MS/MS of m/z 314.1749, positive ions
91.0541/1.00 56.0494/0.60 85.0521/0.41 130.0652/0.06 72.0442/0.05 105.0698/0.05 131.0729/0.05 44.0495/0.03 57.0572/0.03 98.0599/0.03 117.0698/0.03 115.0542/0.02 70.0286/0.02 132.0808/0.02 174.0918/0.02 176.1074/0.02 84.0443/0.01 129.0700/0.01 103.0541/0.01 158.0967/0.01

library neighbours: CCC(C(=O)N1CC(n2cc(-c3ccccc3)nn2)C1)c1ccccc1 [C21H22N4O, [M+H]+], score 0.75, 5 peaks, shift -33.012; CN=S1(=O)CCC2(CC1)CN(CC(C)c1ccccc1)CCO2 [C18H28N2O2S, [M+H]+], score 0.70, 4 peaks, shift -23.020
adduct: [M+H]+
candidate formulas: C17H25F2NS (+0.1 ppm), C19H23NO3 (-0.5 ppm), C11H25ClFN5O2 (-1.5 ppm), C13H24N5O2P (+2.8 ppm); 15 CHNOPSFCl formulas within 5 ppm
formula: C19H23NO3
precursor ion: C19H24NO3+
diagnostic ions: 91.0541 = benzyl/tropylium
smiles: CCOc1ccccc1OC(c1ccccc1)C1CNCCO1
name: Reboxetine
instrument: Orbitrap ID-X
collision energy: 60% (normalized)
